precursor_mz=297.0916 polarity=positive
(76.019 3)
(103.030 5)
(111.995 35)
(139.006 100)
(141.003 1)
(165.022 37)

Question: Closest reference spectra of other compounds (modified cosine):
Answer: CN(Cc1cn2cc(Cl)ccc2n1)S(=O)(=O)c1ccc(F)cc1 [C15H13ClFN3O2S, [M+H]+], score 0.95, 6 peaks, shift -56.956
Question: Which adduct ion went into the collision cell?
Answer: [M+H]+
Question: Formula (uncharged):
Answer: C13H14ClFN4O
Question: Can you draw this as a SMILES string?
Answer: NC(=O)C1CC(F)CN1Cc1cn2cc(Cl)ccc2n1
Question: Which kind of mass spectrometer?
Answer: Bruker timsTOF Pro 2
Question: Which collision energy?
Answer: 60 eV
Question: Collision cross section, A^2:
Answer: 164.3
